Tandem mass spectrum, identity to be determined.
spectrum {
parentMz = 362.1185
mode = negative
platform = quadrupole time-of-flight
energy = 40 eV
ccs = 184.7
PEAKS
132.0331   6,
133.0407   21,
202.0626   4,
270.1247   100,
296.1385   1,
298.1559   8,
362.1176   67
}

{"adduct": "[M-H]-", "neutral_losses": "O2S (sulfur dioxide) to 298.1559", "formula": "C17H21N3O4S", "smiles": "O=C(c1ccc2[nH]c(=O)[nH]c2c1)N1CCS(=O)(=O)C2(CCCCC2)C1"}
